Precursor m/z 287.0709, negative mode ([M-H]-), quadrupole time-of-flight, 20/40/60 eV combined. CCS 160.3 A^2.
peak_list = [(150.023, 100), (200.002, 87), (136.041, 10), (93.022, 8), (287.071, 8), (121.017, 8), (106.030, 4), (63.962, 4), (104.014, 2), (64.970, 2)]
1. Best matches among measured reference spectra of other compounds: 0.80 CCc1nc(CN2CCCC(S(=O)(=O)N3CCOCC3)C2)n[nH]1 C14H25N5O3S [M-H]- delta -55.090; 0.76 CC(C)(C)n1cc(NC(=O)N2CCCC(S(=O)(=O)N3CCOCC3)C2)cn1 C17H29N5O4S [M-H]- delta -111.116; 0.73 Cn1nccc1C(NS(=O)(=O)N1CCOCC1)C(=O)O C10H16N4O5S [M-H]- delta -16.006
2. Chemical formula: C11H16N2O5S
3. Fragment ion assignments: 200.002 C7H6NO4S-; 150.023 C4H8NO3S-; 136.041 C7H6NO2-
4. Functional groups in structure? phenol, methoxy, aniline nitrogen, sulfonamide, benzene ring, morpholine
5. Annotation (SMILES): COc1cccc(NS(=O)(=O)N2CCOCC2)c1O
